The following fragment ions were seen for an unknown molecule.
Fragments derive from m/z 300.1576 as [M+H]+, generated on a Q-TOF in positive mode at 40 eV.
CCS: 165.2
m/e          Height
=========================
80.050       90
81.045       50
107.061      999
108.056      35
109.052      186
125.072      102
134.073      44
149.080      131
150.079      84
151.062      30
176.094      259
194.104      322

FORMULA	C14H17N7O
SMILES	Cc1cc(N2CCOC(Cn3cccn3)C2)n2ncnc2n1
NAME	4-{5-methyl-[1,2,4]triazolo[1,5-a]pyrimidin-7-yl}-2-[(1H-pyrazol-1-yl)methyl]morpholine
